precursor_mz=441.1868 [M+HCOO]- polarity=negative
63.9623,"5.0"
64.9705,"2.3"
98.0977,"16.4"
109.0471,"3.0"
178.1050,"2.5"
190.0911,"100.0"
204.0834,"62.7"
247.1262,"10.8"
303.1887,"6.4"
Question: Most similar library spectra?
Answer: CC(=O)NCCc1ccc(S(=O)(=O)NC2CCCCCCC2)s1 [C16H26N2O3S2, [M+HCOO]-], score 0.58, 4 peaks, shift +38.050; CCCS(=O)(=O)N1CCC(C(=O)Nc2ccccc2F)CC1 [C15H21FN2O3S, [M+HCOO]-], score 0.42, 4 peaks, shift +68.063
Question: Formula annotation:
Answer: C20H29FN2O3S
Question: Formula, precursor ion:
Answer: C21H30FN2O5S-
Question: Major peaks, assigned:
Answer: 303.1887 C18H24FN2O-; 247.1262 C14H16FN2O-; 204.0834 C12H11FNO-; 190.0911 C8H16NO2S-; 109.0471 C7H6F-; 98.0977 C6H12N-; 63.9623 O2S-
Question: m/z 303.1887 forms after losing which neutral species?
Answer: C3H6O4S
Question: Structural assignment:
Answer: CCC1(CC)CN(C(=O)NC(c2ccc(F)c(C)c2)C2CC2)CCS1(=O)=O
Question: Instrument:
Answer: Bruker timsTOF Pro 2
Question: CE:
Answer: 40 eV
Question: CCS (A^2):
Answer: 287.2
